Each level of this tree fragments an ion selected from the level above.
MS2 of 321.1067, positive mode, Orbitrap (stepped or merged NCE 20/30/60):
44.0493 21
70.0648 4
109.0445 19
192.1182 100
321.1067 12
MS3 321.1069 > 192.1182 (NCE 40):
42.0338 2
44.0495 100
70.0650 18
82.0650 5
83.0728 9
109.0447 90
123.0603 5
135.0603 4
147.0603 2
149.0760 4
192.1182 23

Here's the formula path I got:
C16H18FN2O2S+ -(C4H3NO2S)-> C12H15FN+
adduct: [M+H]+
formula: C16H17FN2O2S
smiles: O=C(O)c1csc(CN2CCCC2Cc2ccc(F)cc2)n1
